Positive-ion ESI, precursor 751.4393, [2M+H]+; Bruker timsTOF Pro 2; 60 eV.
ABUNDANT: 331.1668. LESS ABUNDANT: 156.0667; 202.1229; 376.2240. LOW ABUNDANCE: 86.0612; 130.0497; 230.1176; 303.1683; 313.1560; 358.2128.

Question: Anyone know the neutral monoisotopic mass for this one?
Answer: 375.2158
Question: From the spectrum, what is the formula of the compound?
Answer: C20H29N3O4
Question: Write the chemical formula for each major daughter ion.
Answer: 376.2240 C20H30N3O4+, 313.1560 C18H21N2O3+, 202.1229 C13H16NO+, 156.0667 C7H10NO3+, 86.0612 C4H8NO+
Question: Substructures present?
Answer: carboxylic acid, amide, lactam, tertiary amine, benzene ring
Question: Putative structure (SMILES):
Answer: Cc1cc(C)c(N2CC(C(=O)N(CCN(C)C)CC(=O)O)CC2=O)c(C)c1
